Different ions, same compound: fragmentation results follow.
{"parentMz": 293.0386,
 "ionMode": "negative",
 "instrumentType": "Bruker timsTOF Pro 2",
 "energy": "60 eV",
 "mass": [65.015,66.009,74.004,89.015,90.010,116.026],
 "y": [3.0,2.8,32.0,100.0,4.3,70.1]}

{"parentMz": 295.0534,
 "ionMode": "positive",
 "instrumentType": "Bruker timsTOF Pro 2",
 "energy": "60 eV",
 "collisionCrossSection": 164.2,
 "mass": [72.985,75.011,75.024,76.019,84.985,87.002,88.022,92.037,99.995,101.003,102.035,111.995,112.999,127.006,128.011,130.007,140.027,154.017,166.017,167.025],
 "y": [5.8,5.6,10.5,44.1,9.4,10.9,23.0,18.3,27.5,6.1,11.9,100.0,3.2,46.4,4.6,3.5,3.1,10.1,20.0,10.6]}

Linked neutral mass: 294.0459 from 293.0386 as [M-H]-, 294.0461 from 295.0534 as [M+H]+
Formula: C11H11ClN6S
Fragments: from the [M-H]- precursor, 116.026 C6H2N3-
Smiles: CCc1nsc(NCc2nnc3ccc(Cl)cn23)n1
